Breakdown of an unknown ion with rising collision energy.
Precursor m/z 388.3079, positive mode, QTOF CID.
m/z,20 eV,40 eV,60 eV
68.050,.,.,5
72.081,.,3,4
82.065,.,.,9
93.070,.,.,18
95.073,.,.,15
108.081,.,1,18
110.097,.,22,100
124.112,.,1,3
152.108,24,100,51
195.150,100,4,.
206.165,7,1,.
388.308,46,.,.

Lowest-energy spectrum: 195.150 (C11H19N2O+) on top. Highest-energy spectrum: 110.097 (C7H12N+) on top.
What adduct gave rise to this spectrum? [M+H]+. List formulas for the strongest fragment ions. 195.150 C11H19N2O+; 152.108 C9H14NO+; 110.097 C7H12N+; 108.081 C7H10N+; 95.073 C6H9N+; 93.070 C7H9+. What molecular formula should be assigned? C22H37N5O. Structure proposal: C1CCN(CC)C(c2cnn(C)c2)C1CN(C)C(C)c1ncc(C(C)(C)C)o1.
